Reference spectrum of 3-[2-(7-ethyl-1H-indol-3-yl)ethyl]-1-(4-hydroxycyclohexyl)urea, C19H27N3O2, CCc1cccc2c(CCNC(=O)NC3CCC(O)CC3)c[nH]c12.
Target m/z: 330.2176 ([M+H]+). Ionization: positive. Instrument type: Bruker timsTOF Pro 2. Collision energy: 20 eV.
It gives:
Intense (> 30 %):
172.113
Moderate (5–30 %):
116.107 189.139
Faint (≤ 5 %):
215.119 330.219
